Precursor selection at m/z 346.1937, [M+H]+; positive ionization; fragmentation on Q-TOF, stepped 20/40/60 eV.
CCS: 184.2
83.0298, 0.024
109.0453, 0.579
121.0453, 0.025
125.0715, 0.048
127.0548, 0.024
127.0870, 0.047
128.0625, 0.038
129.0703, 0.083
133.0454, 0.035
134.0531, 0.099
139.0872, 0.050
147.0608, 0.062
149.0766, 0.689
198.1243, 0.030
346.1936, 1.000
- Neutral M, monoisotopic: 345.1853
- Identify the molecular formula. C19H24FN3O2
- Note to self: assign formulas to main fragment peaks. 149.0766 C10H10F+; 134.0531 C9H7F+; 109.0453 C7H6F+
- what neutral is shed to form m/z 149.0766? C9H15N3O2
- Structural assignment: Cc1nn(C)c(C)c1OCC(=O)N(C)C(c1ccc(F)cc1)C1CC1
